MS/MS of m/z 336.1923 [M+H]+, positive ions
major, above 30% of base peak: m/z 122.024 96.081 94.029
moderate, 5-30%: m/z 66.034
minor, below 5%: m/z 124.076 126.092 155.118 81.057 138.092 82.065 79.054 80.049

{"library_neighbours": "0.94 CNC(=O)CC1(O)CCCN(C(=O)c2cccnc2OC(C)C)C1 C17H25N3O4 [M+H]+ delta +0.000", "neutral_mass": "335.1845", "formula": "C17H25N3O4", "fragments": "155.118 C8H15N2O+; 126.092 C7H12NO+; 124.076 C7H10NO+; 122.024 C6H4NO2+; 96.081 C6H10N+; 94.029 C5H4NO+; 81.057 C5H7N+; 66.034 C4H4N+", "smiles": "CNC(=O)CC1(O)CCCN(C(=O)c2ccc(OC(C)C)nc2)C1", "instrument": "Bruker timsTOF Pro 2", "collision_energy": "60 eV", "ccs": "185.4"}
